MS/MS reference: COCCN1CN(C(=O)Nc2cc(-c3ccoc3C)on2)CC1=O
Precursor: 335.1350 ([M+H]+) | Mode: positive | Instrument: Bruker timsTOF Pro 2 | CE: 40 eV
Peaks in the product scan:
strong (>30%): 191.0460
medium (5-30%): 88.0764 109.0293 120.0452 135.0561 163.0514 220.0720
weak (<5%): 113.0721 149.0723
Collision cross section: 184.8
